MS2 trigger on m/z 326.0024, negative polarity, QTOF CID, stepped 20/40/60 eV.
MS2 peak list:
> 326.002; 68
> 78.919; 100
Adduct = [M-H]-
Neutral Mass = 327.0106
Formula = C13H14BrNO4
Fragments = 78.919 Br-
Rdbe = 7
Smiles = COc1ccc(Br)c(C(=O)N2CCCC2C(=O)O)c1
Name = (2R)-1-(2-bromo-5-methoxybenzoyl)pyrrolidine-2-carboxylic acid
